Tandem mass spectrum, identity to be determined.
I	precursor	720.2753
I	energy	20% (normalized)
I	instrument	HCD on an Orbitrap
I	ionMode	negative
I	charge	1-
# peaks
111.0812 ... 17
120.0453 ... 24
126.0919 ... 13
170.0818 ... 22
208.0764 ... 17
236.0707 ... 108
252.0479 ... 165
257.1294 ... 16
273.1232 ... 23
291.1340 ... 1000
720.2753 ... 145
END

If [M-H]- is correct, the neutral compound is 720.2753 + 1.0073 = 721.2826 Da.
Accurate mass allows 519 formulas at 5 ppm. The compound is C41H43N3O7S (+0.6 ppm, 22 rings plus double bonds).
Going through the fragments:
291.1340 C15H19N2O4-, loss of C26H23NO3S
252.0479 C15H10NOS-, loss of C26H32N2O6
Parts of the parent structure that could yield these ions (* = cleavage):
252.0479 *Sc1nc(-c2ccccc2)c(-c2ccccc2)o1
We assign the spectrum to Tubacin, formula C41H43N3O7S, SMILES O=C(CCCCCCC(=O)Nc1ccc(C2OC(CSc3nc(-c4ccccc4)c(-c4ccccc4)o3)CC(c3ccc(CO)cc3)O2)cc1)NO.
